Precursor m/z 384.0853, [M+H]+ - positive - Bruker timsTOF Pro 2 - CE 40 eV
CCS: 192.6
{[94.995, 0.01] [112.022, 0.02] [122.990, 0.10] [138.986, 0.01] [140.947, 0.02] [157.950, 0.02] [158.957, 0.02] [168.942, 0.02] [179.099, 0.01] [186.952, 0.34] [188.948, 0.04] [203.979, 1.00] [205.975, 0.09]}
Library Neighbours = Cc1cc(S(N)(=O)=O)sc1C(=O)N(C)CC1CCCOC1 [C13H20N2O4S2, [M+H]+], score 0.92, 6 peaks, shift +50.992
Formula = C16H18FN3O3S2
Smiles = Cc1cc(S(N)(=O)=O)sc1C(=O)N1CCN(c2ccccc2F)CC1
